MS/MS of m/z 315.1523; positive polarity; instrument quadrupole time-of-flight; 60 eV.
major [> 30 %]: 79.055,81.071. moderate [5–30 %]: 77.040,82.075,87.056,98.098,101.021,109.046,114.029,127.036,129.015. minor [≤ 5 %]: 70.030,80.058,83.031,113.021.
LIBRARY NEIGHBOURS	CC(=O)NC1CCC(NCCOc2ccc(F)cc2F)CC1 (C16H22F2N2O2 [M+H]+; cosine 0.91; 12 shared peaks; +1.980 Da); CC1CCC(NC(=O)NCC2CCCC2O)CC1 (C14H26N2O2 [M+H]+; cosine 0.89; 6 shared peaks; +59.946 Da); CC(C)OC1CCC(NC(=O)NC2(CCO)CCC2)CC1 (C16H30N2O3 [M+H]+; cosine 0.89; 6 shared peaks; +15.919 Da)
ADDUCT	[M+H]+
NEUTRAL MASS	314.1442
CANDIDATE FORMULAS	C15H20F2N2O3 (+2.6 ppm), C16H27O2PS (-6.1 ppm), C12H27ClN2O3S (+6.2 ppm), C15H23ClF4 (+8.2 ppm); 39 CHNOPSFCl formulas within 10 ppm
FORMULA	C15H20F2N2O3
SMILES	c1cc(OCCNC(=O)NCC2CCCC2O)c(F)cc1F
